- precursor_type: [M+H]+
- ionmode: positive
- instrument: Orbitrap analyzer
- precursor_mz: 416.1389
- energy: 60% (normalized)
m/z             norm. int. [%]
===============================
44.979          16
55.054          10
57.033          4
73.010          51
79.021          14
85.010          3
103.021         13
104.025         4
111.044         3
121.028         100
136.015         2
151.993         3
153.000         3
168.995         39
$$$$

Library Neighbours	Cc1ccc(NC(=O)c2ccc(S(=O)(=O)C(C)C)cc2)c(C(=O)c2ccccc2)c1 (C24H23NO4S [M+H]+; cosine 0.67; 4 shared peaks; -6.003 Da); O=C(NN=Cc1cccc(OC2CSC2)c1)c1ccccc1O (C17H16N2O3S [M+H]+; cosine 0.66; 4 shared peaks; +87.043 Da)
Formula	C19H21N5O4S
Precursor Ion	C19H22N5O4S+
Groups	amide, sulfone, nitrile, benzene ring, morpholine, pyrazole
Smiles	c1cc(C(=O)Nc2[nH]nc(N3CCOCC3)c2C#N)ccc1S(=O)(=O)CC1CC1
